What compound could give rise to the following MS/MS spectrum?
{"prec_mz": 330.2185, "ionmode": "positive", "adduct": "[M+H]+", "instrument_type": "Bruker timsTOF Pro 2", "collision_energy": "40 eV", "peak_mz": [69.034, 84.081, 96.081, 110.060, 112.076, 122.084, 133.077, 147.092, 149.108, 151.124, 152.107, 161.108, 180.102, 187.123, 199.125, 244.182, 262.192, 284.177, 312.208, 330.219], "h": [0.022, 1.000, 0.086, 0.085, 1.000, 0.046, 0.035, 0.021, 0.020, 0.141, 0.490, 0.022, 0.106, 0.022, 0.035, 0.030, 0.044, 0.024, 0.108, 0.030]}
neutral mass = 329.2103
precursor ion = C19H28N3O2+
diagnostic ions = 84.081 = tetrahydropyridinium (piperidine type)
formula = C19H27N3O2
rdbe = 8
groups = amide, aniline nitrogen, benzene ring, piperidine
name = 1-cyclopropanecarbonyl-N-{2-[ethyl(methyl)amino]phenyl}piperidine-3-carboxamide
smiles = CCN(C)c1ccccc1NC(=O)C1CCCN(C(=O)C2CC2)C1
